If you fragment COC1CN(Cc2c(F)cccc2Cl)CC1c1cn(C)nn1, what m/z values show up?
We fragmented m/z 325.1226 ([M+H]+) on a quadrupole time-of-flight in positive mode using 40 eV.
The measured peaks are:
68.0494:37[C4H6N+] 80.0494:100[C5H6N+] 82.0649:54[C5H8N+] 83.0726:41[C5H9N+] 94.0654:150[C6H8N+] 96.0808:63[C6H10N+] 107.0607:443[C6H7N2+] 111.0683:207 121.0765:134[C7H9N2+] 122.0843:317[C7H10N2+] 126.0919:125 143.0065:999[C7H5ClF+]
